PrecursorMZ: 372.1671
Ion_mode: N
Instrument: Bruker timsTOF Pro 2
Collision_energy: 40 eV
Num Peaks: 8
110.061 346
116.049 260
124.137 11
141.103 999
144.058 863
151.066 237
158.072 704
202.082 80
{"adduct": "[M+HCOO]-", "neutral_mass": "327.1695", "precursor_ion": "C18H22N5O4-", "formula": "C17H21N5O2", "name": "N-methyl-1-[2-(3-phenyl-1H-1,2,4-triazol-1-yl)acetyl]piperidine-3-carboxamide", "smiles": "CNC(=O)C1CCCN(C(=O)Cn2cnc(-c3ccccc3)n2)C1"}
